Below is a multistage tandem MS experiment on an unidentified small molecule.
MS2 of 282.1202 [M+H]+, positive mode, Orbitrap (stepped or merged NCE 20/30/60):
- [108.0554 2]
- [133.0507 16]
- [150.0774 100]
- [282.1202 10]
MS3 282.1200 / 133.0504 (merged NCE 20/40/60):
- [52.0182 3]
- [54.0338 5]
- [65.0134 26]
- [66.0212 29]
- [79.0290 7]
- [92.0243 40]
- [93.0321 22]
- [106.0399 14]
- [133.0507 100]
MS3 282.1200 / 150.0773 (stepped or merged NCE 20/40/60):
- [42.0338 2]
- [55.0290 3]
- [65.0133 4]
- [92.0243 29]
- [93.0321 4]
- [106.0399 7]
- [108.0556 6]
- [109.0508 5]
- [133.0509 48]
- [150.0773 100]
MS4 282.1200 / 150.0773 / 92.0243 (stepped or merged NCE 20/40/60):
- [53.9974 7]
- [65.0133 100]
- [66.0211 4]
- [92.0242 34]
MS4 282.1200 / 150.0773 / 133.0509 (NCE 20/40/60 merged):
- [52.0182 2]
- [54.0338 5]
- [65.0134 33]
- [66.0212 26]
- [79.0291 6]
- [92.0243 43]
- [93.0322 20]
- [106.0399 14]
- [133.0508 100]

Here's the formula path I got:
C11H16N5O4+, minus C5H11NO4 gives C6H5N4+
C11H16N5O4+, minus C5H8O4 gives C6H8N5+, minus C2H6N2 gives C4H2N3+
C11H16N5O4+, minus C5H8O4 gives C6H8N5+, minus H3N gives C6H5N4+
1. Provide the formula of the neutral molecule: C11H15N5O4
2. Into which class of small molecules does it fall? Nucleosides, nucleotides, and analogues / Purine nucleosides
3. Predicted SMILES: Cc1nc(N)c2ncn(C3OC(CO)C(O)C3O)c2n1
4. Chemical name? 2-Methyladenosine
